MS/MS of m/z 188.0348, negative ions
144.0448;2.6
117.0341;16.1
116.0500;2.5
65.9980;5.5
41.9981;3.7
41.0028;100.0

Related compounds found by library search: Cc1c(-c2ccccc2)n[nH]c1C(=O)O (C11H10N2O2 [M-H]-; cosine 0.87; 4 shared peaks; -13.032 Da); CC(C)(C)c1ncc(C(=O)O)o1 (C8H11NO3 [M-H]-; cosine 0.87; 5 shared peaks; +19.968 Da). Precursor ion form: [M-H]-. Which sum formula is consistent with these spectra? C10H7NO3. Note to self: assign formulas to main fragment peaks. 65.9980 C3NO-. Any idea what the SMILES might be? O=C(O)c1cnc(-c2ccccc2)o1. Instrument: Orbitrap ID-X. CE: 60% (normalized).
